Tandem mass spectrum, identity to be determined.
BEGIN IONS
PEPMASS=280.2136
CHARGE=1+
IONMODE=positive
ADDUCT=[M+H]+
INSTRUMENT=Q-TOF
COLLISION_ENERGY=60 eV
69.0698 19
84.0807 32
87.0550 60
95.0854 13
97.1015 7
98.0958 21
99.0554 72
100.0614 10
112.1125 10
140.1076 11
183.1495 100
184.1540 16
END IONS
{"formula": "C14H25N5O", "smiles": "CCc1nncn1CCNC(=O)N1CCCC(C)CC1"}
